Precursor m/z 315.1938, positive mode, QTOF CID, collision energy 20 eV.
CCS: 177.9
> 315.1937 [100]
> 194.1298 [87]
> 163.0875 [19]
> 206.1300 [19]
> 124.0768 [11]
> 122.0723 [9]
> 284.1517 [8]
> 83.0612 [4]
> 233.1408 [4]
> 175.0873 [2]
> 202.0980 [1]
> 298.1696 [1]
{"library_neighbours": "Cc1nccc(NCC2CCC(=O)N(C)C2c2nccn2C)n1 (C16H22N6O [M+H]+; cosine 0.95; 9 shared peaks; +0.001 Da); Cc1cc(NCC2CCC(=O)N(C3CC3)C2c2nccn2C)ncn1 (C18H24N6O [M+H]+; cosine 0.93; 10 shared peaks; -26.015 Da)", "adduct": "[M+H]+", "candidate_formulas": "C15H26F4O2 (-1.2 ppm), C16H22N6O (+3.2 ppm), C10H24F2N6O3 (-4.0 ppm); 22 CHNOPSFCl formulas within 10 ppm", "formula": "C16H22N6O", "rdbe": "9", "name": "(5R,6S)-1-methyl-6-(1-methyl-1H-imidazol-2-yl)-5-{[(6-methylpyrimidin-4-yl)amino]methyl}piperidin-2-one", "smiles": "Cc1cc(NCC2CCC(=O)N(C)C2c2nccn2C)ncn1"}
